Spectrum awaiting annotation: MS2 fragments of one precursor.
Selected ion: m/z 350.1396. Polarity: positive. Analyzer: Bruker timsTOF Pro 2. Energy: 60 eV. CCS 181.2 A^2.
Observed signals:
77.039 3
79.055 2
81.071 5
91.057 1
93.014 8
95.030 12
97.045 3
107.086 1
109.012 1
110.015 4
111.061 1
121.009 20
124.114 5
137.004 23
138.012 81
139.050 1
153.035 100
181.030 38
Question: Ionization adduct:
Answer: [M+H]+
Question: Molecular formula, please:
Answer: C18H20FNO5
Question: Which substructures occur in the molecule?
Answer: carboxylic acid, ester, amide, methoxy, benzene ring, pyrrolidine, aryl fluoride
Question: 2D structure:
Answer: COC(=O)c1cc(F)cc(C(=O)N2C(C(=O)O)CC3CCCCC32)c1
